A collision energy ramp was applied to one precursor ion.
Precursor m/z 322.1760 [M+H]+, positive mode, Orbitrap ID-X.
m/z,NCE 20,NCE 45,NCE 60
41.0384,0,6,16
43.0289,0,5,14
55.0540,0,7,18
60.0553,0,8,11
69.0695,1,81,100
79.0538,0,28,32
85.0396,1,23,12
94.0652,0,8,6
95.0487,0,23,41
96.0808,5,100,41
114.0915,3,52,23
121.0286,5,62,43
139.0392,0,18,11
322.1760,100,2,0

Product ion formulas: 139.0392 C7H7O3+; 121.0286 C7H5O2+; 96.0808 C6H10N+; 43.0289 CH3N2+; 41.0384 C3H5+. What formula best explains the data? C16H23N3O4. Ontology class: Benzene and substituted derivatives / Benzoic acids and derivatives. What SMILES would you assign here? CCOC(=O)c1ccc(OC(=O)CCCCCN=C(N)N)cc1. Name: gabexate.
